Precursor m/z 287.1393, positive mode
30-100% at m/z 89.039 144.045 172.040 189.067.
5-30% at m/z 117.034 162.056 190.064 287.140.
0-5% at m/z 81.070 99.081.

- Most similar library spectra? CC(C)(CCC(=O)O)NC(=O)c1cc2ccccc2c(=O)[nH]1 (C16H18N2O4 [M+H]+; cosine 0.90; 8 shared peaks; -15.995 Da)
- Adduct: [M+H]+
- Give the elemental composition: C16H18N2O3
- Molecular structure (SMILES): CC1(NC(=O)c2cc3ccccc3c(=O)[nH]2)CCOCC1
- What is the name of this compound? N-(4-methyloxan-4-yl)-1-oxo-1,2-dihydroisoquinoline-3-carboxamide
- Instrument: Bruker timsTOF Pro 2
- CE: stepped 20/40/60 eV
- CCS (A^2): 165.8
